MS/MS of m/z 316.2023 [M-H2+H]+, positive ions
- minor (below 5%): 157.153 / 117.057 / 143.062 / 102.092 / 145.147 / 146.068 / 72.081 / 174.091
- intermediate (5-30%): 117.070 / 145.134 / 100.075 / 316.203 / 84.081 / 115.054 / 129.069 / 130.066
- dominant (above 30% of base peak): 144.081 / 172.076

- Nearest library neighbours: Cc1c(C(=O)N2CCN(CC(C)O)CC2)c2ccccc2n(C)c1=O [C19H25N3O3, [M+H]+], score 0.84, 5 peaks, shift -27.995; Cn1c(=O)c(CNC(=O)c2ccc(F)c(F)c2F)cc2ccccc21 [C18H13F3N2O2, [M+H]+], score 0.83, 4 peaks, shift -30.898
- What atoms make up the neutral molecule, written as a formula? C18H27N3O2
- Main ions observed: 172.076 C11H10NO+; 144.081 C10H10N+; 117.070 C9H9+
- What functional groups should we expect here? amide, secondary amine, tertiary amine, benzene ring, morpholine
- SMILES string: CN(C)CC1CN(C(=O)Cc2cccc3c2CCNC3)CCO1
- Instrument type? Bruker timsTOF Pro 2
- Energy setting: 40 eV
- CCS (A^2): 181.4
